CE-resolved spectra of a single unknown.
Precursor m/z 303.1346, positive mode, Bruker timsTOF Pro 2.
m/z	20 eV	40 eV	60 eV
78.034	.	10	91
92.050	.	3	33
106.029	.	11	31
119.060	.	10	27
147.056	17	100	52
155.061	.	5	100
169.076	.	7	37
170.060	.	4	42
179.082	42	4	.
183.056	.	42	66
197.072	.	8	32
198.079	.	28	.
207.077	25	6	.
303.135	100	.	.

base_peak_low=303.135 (C16H19N2O4+); base_peak_high=155.061 (C10H7N2+)
1. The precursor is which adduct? [M+H]+
2. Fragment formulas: 207.077 C10H11N2O3+, 198.079 C12H10N2O+, 197.072 C12H9N2O+, 183.056 C11H7N2O+, 179.082 C9H11N2O2+, 169.076 C11H9N2+, 155.061 C10H7N2+, 147.056 C8H7N2O+
3. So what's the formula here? C16H18N2O4
4. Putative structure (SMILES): C1CN(c2ncccc2C(=O)OC)CC(c2ccc(C)o2)O1
